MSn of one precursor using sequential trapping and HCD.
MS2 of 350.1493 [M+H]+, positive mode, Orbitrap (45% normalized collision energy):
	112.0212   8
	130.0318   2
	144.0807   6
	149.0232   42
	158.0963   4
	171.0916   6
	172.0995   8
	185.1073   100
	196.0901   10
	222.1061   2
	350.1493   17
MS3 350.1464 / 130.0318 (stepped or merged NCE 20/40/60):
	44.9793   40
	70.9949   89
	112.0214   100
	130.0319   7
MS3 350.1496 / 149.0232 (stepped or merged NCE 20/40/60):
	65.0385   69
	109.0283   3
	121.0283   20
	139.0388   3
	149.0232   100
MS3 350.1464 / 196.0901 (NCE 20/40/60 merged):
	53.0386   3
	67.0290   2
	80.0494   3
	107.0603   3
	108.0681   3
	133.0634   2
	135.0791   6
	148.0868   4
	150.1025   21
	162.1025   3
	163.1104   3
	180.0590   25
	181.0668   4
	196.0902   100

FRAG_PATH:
C20H20N3O3+, minus C12H15N3 gives C8H5O3+
{"formula": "C20H19N3O3", "smiles": "Cn1nccc1-c1ccc(CCNC(=O)c2ccc3c(c2)OCO3)cc1", "name": "N-{2-[4-(1-methyl-1H-pyrazol-5-yl)phenyl]ethyl}-2H-1,3-benzodioxole-5-carboxamide"}
